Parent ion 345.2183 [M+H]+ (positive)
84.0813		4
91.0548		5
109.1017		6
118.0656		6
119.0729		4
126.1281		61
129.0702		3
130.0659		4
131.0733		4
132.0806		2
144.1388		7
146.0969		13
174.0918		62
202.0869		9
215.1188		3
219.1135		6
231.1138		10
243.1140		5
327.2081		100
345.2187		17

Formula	C20H28N2O3
Precursor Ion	C20H29N2O3+
Name	1-{3-[2-(5-hydroxy-3,3-dimethylazepan-1-yl)-2-oxoethyl]phenyl}pyrrolidin-2-one
Smiles	CC1(C)CC(O)CCN(C(=O)Cc2cccc(N3CCCC3=O)c2)C1
Instrument	Bruker timsTOF Pro 2
Collision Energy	20/40/60 eV combined
Ccs	184.9
